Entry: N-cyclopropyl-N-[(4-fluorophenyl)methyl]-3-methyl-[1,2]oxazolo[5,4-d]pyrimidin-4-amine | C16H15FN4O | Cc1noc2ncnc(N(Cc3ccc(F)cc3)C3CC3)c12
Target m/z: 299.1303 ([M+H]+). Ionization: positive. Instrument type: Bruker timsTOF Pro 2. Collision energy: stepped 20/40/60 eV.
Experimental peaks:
mz = 83.030 109.046 271.101 299.131
rel_int = 9 100 5 22
ion = - [C7H6F+] [C14H12FN4O+] [C16H16FN4O+]
CCS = 167.0
